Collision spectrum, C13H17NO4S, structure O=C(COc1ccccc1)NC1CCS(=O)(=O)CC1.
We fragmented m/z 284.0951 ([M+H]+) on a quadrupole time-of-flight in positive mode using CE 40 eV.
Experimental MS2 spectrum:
77.039:100[C6H5+] 107.050:48[C7H7O+] 79.055:27[C6H7+] 133.033:21[C5H9O2S+] 162.059:6[C6H12NO2S+] 67.055:6[C5H7+]
